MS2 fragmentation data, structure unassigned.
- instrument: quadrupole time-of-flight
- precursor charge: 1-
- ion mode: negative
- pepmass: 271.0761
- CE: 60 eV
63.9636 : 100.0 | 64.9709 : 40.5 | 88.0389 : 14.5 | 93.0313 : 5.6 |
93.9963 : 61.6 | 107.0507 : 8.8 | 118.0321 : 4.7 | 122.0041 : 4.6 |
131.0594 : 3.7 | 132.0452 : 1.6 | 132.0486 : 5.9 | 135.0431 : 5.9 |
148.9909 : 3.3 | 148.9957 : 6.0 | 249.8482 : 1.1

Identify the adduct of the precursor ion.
[M-H]-
Assign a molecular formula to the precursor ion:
C11H15N2O4S-
What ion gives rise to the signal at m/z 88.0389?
C3H6NO2-
Which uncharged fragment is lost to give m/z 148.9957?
C4H12NO3
What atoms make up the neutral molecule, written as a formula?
C11H16N2O4S
How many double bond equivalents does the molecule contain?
5
SMILES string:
CNS(=O)(=O)c1cccc(CNC(=O)COC)c1
